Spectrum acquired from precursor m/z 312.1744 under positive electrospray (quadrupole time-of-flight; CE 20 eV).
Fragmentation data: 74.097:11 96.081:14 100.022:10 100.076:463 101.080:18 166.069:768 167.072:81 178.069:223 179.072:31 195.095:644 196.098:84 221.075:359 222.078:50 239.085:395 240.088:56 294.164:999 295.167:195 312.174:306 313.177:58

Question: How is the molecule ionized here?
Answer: [M+H]+
Question: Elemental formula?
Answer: C15H25N3O2S
Question: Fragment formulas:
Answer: 294.164 C15H24N3OS+, 239.085 C11H15N2O2S+, 221.075 C11H13N2OS+, 195.095 C10H15N2S+, 178.069 C10H12NS+, 166.069 C9H12NS+, 100.076 C5H10NO+
Question: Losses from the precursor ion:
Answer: H2O (water) to 294.164
Question: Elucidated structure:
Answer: Cc1csc(CC2(O)CCN(C(=O)N(C)C(C)C)CC2)n1
Question: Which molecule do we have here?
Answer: 4-hydroxy-N-methyl-4-[(4-methyl-1,3-thiazol-2-yl)methyl]-N-(propan-2-yl)piperidine-1-carboxamide
